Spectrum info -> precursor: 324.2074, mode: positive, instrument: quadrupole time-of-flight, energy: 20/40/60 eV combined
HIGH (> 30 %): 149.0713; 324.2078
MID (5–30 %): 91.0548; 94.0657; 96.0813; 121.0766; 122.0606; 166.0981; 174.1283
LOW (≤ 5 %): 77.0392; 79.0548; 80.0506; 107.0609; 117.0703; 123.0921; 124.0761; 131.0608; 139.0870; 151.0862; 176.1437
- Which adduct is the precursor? [M+H]+
- Which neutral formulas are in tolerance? C20H25N3O (+1.1 ppm), C10H23F2N9O (+2.4 ppm), C19H30ClNO (-4.5 ppm); 16 CHNOPSFCl formulas within 10 ppm
- Deduce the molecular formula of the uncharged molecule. C20H25N3O
- What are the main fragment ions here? 174.1283 C12H16N+, 149.0713 C8H9N2O+, 121.0766 C7H9N2+, 94.0657 C6H8N+, 91.0548 C7H7+
- Characteristic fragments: 91.0548 = benzyl/tropylium
- Putative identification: N-(4-phenylcyclohexyl)-4-(propan-2-yl)pyrimidine-5-carboxamide
- Give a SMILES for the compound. n1cnc(C(C)C)c(C(=O)NC2CCC(c3ccccc3)CC2)c1
